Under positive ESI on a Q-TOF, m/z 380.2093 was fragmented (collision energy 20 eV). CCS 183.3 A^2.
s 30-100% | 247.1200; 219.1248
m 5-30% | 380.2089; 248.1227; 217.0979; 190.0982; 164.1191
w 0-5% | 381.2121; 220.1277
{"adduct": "[M+H]+", "formula": "C21H25N5O2", "precursor_ion": "C21H26N5O2+", "smiles": "O=C(NCC(=O)N1CCCc2ccccc21)N1CCN(c2ccccn2)CC1"}
